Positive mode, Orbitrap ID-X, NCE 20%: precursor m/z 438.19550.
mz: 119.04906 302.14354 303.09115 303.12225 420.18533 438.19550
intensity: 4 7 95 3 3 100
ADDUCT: [M+H]+
FORMULA: C23H27N5O2S
FRAGMENTS: 303.09115 C14H15N4O2S+; 302.14354 C15H20N5S+; 119.04906 C8H7O+
RDBE: 13
SMILES: CCc1cccc(C)c1NC(=O)CSc1nnc(CNC(=O)c2cccc(C)c2)n1C
